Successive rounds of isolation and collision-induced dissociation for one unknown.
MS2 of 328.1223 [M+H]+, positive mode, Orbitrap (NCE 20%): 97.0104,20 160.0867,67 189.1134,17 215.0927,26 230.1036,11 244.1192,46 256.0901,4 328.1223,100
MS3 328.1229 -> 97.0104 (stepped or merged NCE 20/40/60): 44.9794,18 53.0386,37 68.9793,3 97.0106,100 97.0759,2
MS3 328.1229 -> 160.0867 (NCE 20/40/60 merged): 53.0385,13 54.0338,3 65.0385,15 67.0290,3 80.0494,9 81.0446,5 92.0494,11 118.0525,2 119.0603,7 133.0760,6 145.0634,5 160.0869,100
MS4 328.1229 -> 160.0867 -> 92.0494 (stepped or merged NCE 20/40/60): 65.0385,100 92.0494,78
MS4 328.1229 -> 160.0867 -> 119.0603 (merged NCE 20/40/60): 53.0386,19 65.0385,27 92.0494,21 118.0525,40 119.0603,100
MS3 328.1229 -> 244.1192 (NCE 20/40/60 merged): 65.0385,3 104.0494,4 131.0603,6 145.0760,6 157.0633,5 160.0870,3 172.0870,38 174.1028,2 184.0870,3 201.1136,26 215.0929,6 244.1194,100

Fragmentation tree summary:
C16H18N5OS+ -(C11H13N5O)-> C5H5S+
C16H18N5OS+ -(C7H8N2OS)-> C9H10N3+ -(C2H3N)-> C7H7N2+
C16H18N5OS+ -(C4H4S)-> C12H14N5O+
{"formula": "C16H17N5OS", "smiles": "s1cccc1CNC(=O)N1CCc2c(cnc3cc(C)nn23)C1"}
